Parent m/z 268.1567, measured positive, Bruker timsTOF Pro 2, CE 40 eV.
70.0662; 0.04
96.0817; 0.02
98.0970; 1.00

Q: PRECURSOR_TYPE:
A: [M+H]+
Q: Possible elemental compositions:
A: C14H22ClN3 (-3.0 ppm), C11H25NO4S (-3.8 ppm), C15H17N5 (+3.8 ppm), C9H19F2N5O2 (-4.7 ppm); 14 CHNOPSFCl formulas within 10 ppm
Q: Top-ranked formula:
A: C15H17N5
Q: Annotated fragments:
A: 98.0970 C6H12N+; 70.0662 C4H8N+
Q: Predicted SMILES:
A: c1ccc2c(c1)ncn1nc(CN3CCCCC3)nc21
